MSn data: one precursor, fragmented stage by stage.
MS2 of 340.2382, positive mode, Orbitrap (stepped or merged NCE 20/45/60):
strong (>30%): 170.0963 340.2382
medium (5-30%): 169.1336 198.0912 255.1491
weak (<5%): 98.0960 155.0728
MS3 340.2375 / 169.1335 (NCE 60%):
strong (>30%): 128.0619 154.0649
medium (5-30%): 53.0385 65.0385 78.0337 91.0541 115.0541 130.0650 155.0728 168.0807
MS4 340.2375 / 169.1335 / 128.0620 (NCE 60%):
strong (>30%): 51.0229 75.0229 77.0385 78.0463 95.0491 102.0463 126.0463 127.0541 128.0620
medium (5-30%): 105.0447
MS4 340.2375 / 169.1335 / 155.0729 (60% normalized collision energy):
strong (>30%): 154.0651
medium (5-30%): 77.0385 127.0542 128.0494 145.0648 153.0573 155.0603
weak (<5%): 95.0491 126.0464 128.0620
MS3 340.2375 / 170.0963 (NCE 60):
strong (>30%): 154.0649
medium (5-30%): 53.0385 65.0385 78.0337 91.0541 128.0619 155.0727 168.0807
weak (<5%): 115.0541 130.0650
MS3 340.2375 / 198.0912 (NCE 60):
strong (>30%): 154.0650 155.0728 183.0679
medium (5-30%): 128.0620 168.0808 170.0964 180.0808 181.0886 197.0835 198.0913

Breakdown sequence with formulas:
C21H30N3O+, minus C12H13N gives C9H17N2O+
C21H30N3O+, minus C9H18N2O gives C12H12N+
C21H30N3O+, minus C8H18N2 gives C13H12NO+
Q: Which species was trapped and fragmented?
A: [M+H]+
Q: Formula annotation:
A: C21H29N3O
Q: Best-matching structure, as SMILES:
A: N(CCCN1CCCCC1)C(=O)Cc1cccn1-c1ccc(C)cc1
Q: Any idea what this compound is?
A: 2-[1-(4-METHYLPHENYL)-1H-PYRROL-2-YL]-N-[3-(PIPERIDIN-1-YL)PROPYL]ACETAMIDE
